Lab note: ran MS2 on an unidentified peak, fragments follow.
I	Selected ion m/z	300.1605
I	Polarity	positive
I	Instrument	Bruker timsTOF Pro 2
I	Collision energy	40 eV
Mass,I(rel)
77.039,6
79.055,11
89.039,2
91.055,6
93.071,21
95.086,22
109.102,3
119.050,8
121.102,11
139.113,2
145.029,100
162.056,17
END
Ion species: [M+H]+. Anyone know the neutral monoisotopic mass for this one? 299.1521. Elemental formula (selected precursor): C18H22NO3+. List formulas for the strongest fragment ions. 162.056 C9H8NO2+; 145.029 C9H5O2+; 121.102 C9H13+; 119.050 C8H7O+; 95.086 C7H11+; 93.071 C7H9+; 91.055 C7H7+; 79.055 C6H7+. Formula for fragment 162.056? C9H8NO2+. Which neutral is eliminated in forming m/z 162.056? C9H14O. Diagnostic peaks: 77.039 = phenyl. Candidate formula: C18H21NO3. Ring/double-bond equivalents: 9. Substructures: amide; benzene ring; furan. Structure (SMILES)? O=C(NC1CCOC2(CCCC2)C1)c1coc2ccccc12.
